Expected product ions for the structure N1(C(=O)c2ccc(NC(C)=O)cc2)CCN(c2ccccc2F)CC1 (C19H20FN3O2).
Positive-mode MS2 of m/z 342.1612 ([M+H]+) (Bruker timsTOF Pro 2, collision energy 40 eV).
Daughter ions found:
92.050 (7), 120.045 (100), 121.029 (13), 162.055 (28, C9H8NO2+)
Collision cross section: 188.3
